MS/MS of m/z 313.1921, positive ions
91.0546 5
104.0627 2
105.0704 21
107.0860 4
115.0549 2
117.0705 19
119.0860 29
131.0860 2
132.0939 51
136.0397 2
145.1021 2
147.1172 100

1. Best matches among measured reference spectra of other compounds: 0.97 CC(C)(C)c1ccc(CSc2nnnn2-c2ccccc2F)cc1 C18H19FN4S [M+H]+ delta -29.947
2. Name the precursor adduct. [M+H]+
3. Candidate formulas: C17H29O3P (-1.9 ppm), C19H24N2O2 (+3.3 ppm), C14H24F4N2O (+7.5 ppm), C9H28N8S2 (-9.6 ppm), C12H29FN4S2 (+9.8 ppm); 26 CHNOPSFCl formulas within 10 ppm
4. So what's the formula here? C19H24N2O2
5. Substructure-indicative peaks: 91.0546 = benzyl/tropylium
6. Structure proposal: Cc1cc(=O)c(C(=O)N(C)Cc2ccc(C(C)(C)C)cc2)c[nH]1
7. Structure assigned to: N-[(4-tert-butylphenyl)methyl]-N,6-dimethyl-4-oxo-1,4-dihydropyridine-3-carboxamide
8. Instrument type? Bruker timsTOF Pro 2
9. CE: 40 eV
10. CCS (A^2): 182.2
